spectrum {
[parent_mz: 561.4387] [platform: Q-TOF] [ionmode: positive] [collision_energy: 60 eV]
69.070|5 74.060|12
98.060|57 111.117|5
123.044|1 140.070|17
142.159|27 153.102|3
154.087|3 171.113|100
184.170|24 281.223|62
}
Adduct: [2M+H]+
Formula: C16H28N2O2
Rdbe: 4
Smiles: CN(C(=O)CC1CCCC(=O)N1)C1CCC(C)(C)CC1
